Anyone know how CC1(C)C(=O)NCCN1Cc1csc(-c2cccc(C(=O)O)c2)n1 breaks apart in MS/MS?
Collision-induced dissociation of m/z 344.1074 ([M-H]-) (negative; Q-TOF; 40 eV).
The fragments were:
     mass  Height %
   69.989         5
  125.072        22
  127.088        23
  136.021         6
  139.088        23
  160.023         7
  197.075       100
  300.116        10
